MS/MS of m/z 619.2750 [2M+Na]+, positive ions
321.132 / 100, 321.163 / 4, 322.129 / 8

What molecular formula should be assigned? C16H18N4O2
What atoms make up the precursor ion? C32H36N8NaO4+
Instrument: Bruker timsTOF Pro 2
CE: 40 eV
Collision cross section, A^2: 246.1
